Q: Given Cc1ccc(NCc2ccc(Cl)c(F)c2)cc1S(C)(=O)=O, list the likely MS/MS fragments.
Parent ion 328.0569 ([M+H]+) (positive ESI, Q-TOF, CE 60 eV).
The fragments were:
**up to 5%** 83.0303 123.0004
**5 to 30%** 107.0298 [C7H4F+] 108.0374 [C7H5F+] 116.9909
**over 30%** 143.0066 [C7H5ClF+]
